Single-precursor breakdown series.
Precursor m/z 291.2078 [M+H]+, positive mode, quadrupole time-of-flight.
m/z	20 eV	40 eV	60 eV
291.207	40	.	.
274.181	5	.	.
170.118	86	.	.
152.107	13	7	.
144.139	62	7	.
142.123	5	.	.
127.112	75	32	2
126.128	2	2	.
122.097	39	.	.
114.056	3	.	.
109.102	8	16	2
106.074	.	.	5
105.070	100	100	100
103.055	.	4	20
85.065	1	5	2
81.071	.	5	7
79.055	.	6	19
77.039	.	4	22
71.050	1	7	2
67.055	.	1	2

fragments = 170.118 C9H16NO2+; 152.107 C9H14NO+; 144.139 C8H18NO+; 127.112 C8H15O+; 122.097 C8H12N+; 109.102 C8H13+; 105.070 C8H9+; 103.055 C8H7+
formula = C17H26N2O2
smiles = Cc1ccccc1CNC(=O)NCCCC1CCCCO1
